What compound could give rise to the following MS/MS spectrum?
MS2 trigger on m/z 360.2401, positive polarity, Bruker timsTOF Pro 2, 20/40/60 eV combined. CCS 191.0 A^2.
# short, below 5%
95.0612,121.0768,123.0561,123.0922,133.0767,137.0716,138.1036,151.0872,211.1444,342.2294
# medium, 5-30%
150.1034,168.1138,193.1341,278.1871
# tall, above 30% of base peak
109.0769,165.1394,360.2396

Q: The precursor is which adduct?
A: [M+H]+
Q: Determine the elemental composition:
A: C19H29N5O2
Q: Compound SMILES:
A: C(C(C)C)n1nc(C)c(CC(=O)NC2CCOC2c2cnn(C)c2)c1C
